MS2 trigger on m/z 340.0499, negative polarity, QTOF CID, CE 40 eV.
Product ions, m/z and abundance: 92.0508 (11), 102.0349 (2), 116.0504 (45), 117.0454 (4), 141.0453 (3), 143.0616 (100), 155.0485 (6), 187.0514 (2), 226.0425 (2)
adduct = [M-H]-
formula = C17H12ClN3O3
name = 5-[(2-chlorophenyl)carbamoyl]-1-phenyl-1H-pyrazole-3-carboxylic acid
smiles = Clc1ccccc1NC(=O)c1cc(C(=O)O)nn1-c1ccccc1
